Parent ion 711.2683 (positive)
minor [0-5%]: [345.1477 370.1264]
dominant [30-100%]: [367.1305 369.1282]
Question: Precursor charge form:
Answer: [2M+Na]+
Question: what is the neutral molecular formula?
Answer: C18H21ClN4O
Question: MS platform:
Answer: Bruker timsTOF Pro 2
Question: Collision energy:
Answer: 20 eV
Question: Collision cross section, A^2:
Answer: 250.4
